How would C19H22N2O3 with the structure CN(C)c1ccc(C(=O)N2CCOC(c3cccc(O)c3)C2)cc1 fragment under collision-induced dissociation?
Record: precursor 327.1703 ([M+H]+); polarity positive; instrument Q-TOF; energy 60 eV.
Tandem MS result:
x:77.039 i:25 ion:C6H5+, x:79.055 i:14 ion:C6H7+, x:80.050 i:3, x:91.055 i:26 ion:C7H7+, x:92.050 i:8 ion:C6H6N+, x:92.063 i:3 ion:C7H8+, x:93.070 i:9 ion:C7H9+, x:103.055 i:5 ion:C8H7+, x:104.050 i:15 ion:C7H6N+, x:105.058 i:30 ion:C7H7N+, x:118.066 i:10 ion:C8H8N+, x:119.073 i:6 ion:C8H9N+, x:120.082 i:45 ion:C8H10N+, x:146.097 i:3 ion:C10H12N+, x:148.076 i:100 ion:C9H10NO+, x:181.064 i:2
CCS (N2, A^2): 182.2
